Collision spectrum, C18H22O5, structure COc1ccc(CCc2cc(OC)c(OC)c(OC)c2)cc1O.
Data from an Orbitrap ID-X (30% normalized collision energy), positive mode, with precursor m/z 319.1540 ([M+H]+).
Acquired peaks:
151.075;100
195.102;49
137.060;14
180.078;13
119.049;10
91.054;7
181.086;5
